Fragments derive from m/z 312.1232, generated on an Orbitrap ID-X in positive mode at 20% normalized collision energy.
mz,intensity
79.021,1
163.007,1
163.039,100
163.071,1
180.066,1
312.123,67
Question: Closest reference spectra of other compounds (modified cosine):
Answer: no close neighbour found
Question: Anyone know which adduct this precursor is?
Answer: [M+H-H2O]+
Question: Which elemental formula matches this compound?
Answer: C18H19NO5
Question: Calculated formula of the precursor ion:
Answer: C18H18NO4+
Question: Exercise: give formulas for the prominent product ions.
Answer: 163.039 C9H7O3+
Question: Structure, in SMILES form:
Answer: O=C(NCC1(O)CCCc2occc21)c1cccc2c1OCCO2
